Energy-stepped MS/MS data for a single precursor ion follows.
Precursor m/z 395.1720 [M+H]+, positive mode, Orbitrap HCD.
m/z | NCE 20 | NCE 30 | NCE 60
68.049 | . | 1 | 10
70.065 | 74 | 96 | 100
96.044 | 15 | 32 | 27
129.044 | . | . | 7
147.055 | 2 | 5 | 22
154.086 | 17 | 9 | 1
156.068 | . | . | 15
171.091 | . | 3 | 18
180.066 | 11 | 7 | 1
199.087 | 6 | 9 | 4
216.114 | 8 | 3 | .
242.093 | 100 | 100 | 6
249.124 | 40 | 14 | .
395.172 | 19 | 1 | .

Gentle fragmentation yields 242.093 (C13H12N3O2+) as the main ion, while stronger fragmentation makes 70.065 (C4H8N+) the main ion.
Which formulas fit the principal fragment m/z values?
249.124 C13H17N2O3+, 242.093 C13H12N3O2+, 180.066 C9H10NO3+, 171.091 C11H11N2+, 156.068 C10H8N2+, 154.086 C8H12NO2+, 147.055 C8H7N2O+, 96.044 C5H6NO+
State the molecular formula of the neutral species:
C21H22N4O4
Elucidated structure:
c1(OC2CCN(C(=O)Nc3cccc(OC)c3OC)C2)cnc2ccccc2n1
